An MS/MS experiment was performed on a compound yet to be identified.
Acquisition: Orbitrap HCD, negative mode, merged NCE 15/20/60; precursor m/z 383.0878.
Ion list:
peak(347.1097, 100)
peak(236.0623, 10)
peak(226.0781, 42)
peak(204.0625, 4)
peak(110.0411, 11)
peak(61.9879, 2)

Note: [M+Cl]- assumed; M = 383.0878 - 34.9694 = 348.1184 Da.
Elemental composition C20H14F2N4 (-0.7 ppm, RDBE 15), picked from 46 formulas within 5 ppm.
Subformula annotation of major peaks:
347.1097 C20H13F2N4-, loss of hydrogen chloride (ClH)
236.0623 C14H7FN3-, loss of C6H7ClFN
110.0411 C6H5FN-, loss of C14H9ClFN3
The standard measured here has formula C20H14F2N4 and structure Fc1ccc(Nc2nc3ccccc3nc2Nc2ccc(F)cc2)cc1.
